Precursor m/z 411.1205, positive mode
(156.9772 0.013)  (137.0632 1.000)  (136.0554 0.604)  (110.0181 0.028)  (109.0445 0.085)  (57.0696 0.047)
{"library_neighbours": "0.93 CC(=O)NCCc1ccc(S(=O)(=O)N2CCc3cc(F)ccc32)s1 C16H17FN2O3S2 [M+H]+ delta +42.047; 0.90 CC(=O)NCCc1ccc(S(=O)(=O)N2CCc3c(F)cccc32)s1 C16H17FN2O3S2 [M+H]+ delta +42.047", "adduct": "[M+H]+", "formula": "C19H23FN2O3S2", "fragments": "136.0554 C8H7FN+, 109.0445 C7H6F+, 57.0696 C4H9+", "smiles": "CC(C)(C)C(=O)NCCc1ccc(S(=O)(=O)N2CCc3cc(F)ccc32)s1", "instrument": "Orbitrap ID-X", "collision_energy": "60% (normalized)"}
